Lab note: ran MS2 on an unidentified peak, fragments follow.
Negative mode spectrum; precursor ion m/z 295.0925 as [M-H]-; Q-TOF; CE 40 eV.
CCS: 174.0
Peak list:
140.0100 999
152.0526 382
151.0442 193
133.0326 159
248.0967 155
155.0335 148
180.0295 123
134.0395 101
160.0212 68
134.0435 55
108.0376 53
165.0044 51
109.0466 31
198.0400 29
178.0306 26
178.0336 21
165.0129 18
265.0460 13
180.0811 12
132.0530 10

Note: [M-H]- assumed; M = 295.0925 + 1.0073 = 296.0998 Da.
10 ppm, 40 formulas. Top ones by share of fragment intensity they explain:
C14H17FN2O2S +1.0 ppm, 100%
C11H18F2N2O3S -2.8 ppm, 94%
C11H15F3N2O4 +4.7 ppm, 91%
C7H14F2N8OS +6.2 ppm, 100%
Equally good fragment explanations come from C14H17FN2O2S and C7H14F2N8OS. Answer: C14H17FN2O2S, with +1.0 ppm error and RDBE 7.
Top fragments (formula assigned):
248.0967 C13H13FN2O2-, loss of CH3S
180.0295 C9H7FNS-, loss of C5H9NO2
155.0335 C8H8FS-, loss of C6H8N2O2
152.0526 C8H7FNO-, loss of C6H9NOS
151.0442 C8H6FNO-, loss of C6H10NOS
140.0100 C7H5FS-, loss of C7H11N2O2
134.0395 C8H5FN-, loss of C6H11NO2S
109.0466 C7H6F-, loss of C7H10N2O2S
108.0376 C7H5F-, loss of C7H11N2O2S
Each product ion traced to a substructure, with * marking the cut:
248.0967 *Cc1cc(C(=O)NC2CC(=O)N(C)C2)ccc1F
155.0335 *c1ccc(F)c(CSC)c1
152.0526 *Cc1cc(C(=O)N*)ccc1F
151.0442 *Cc1cc(C(=O)N*)ccc1F
The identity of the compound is c1(CSC)cc(C(=O)NC2CC(=O)N(C)C2)ccc1F, formula C14H17FN2O2S.
Mirror-image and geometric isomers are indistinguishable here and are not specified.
